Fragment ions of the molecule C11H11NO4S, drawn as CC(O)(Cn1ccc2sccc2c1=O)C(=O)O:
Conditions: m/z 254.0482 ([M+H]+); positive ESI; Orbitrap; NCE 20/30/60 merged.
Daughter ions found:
- intense (30-100%): 152.016, 208.043
- moderate (5-30%): 151.009, 165.024, 254.048
- faint (0-5%): 134.006, 166.032, 190.032
